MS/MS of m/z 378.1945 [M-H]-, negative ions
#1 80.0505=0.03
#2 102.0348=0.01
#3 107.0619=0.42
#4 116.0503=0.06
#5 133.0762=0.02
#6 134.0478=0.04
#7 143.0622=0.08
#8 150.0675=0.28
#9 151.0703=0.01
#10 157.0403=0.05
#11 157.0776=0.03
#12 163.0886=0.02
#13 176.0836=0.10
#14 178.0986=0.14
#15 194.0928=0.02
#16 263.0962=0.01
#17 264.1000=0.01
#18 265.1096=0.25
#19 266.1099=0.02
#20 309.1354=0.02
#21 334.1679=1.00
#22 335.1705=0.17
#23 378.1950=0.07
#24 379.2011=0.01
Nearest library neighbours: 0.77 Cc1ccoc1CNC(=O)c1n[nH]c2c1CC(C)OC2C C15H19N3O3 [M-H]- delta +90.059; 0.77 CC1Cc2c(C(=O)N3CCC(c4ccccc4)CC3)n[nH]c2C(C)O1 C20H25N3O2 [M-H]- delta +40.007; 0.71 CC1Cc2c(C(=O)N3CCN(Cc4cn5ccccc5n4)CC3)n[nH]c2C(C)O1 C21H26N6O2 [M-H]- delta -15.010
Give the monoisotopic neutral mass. 379.2008
What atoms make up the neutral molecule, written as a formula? C21H25N5O2
Molecular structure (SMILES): C(c1ccc(C#N)cc1)N1CCN(C(=O)c2n[nH]c3c2CC(C)OC3C)CC1
Instrument: Bruker timsTOF Pro 2
CE: 40 eV
Collision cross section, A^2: 208.0
